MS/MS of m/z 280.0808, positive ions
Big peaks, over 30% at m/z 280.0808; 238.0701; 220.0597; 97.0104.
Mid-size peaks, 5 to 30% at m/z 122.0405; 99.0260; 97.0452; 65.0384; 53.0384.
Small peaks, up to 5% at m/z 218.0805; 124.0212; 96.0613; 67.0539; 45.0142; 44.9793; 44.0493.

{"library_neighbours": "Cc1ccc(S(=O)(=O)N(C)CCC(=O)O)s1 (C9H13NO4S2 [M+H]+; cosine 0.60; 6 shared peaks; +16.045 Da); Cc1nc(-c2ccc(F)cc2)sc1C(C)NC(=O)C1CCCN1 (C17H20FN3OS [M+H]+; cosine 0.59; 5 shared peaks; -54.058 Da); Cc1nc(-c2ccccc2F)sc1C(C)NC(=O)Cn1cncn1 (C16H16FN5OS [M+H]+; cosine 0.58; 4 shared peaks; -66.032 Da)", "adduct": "[M+H-H2O]+", "formula": "C12H16BNO5S", "fragments": "238.0701 C10H13BNO3S+; 220.0597 C10H11BNO2S+; 99.0260 C5H7S+; 97.0104 C5H5S+; 53.0384 C4H5+", "smiles": "c1(CC(=O)NC2CCC(CC(=O)O)OB2O)cccs1", "name": "Vaborbactam", "instrument": "Orbitrap ID-X, MSn scans merged into one pseudo-MS2", "collision_energy": "merged NCE 20/30/40/60"}
